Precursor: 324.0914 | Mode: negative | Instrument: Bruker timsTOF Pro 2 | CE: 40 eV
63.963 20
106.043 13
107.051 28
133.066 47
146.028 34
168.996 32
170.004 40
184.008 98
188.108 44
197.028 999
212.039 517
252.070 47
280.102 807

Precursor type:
[M-H]-
Monoisotopic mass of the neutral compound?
325.0984
Formulas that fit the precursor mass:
C15H19NO5S (+0.9 ppm), C8H14ClF2N9O (+2.7 ppm), C13H18F3NO3S (+8.4 ppm), C15H20ClN3OS (-8.9 ppm); 58 CHNOPSFCl formulas within 10 ppm
What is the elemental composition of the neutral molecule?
C15H19NO5S
Which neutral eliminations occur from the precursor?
CO2 (carbon dioxide) to 280.102
Deduced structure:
O=C(O)C1CCCN(S(=O)(=O)c2ccc3c(c2)CCCO3)C1
What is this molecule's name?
(3R)-1-(3,4-dihydro-2H-1-benzopyran-6-sulfonyl)piperidine-3-carboxylic acid
